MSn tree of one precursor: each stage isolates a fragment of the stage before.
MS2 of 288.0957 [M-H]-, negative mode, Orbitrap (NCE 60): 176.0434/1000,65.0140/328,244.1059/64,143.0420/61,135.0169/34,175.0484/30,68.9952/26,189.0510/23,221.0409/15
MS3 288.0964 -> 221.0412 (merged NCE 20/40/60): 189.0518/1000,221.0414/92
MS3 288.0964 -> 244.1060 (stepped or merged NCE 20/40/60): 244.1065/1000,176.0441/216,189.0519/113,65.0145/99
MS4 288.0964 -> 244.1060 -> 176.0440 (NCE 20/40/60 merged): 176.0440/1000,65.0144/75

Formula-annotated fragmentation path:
C12H13F3N3O2- -(CO2)-> C11H13F3N3- -(C5H8)-> C6H5F3N3-
formula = C12H14F3N3O2
smiles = Cc1nc(N2CCCC(C(=O)O)C2)cc(C(F)(F)F)n1
